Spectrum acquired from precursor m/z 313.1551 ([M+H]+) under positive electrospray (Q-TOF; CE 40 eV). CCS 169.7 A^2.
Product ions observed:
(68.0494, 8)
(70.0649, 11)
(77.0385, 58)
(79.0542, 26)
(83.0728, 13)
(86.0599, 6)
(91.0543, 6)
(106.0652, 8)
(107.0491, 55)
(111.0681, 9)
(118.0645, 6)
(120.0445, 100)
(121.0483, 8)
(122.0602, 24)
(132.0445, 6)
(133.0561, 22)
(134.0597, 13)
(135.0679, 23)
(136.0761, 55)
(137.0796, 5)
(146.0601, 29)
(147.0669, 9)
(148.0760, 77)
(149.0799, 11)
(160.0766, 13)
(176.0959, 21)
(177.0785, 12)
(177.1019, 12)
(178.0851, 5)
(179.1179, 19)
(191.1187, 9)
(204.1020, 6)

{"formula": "C18H20N2O3", "smiles": "O=C(COc1ccccc1)N1CCN(c2ccccc2O)CC1"}
